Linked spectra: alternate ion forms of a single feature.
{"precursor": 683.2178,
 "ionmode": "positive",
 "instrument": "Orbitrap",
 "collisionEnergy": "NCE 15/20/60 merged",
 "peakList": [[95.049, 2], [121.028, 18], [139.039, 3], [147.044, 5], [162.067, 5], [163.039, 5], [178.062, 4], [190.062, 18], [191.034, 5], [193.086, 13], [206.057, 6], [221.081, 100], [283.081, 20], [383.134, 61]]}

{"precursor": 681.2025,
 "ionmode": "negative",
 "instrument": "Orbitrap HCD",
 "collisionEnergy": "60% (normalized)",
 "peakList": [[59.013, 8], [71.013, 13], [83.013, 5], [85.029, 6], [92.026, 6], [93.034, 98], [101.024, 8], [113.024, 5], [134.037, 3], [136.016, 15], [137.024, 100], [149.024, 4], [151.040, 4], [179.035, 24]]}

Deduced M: 682.2105 from 683.2178 as [M+H]+; 682.2098 from 681.2025 as [M-H]-.
Question: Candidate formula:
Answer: C31H38O17
Question: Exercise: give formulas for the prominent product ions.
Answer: from the [M+H]+ precursor, 383.134 C18H23O9+; 283.081 C13H15O7+; 221.081 C12H13O4+; 190.062 C11H10O3+; 121.028 C7H5O2+
Question: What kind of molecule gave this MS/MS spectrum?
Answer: Phenylpropanoids and polyketides > Cinnamic acids and derivatives > Hydroxycinnamic acids and derivatives
Question: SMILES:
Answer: COc1cc(C=CC(=O)OC2C(O)C(CO)OC2(CO)OC2OC(COC(=O)c3ccc(O)cc3)C(O)C(O)C2O)cc(OC)c1OC
Question: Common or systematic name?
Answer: Tenuifoliside A
Question: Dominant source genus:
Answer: Polygala
